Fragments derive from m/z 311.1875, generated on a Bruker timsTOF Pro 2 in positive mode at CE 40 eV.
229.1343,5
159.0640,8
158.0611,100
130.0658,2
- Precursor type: [M+H]+
- Molecule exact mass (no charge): 310.1794
- Best-fit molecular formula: C18H22N4O
- Name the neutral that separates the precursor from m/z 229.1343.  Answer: C4H6N2
- Motif-indicating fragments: 130.0658 = indolylmethyl (quinolinium)
- Putative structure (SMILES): C(NC(=O)c1c(C)[nH]c2ccccc12)C(C)Cn1ccnc1C
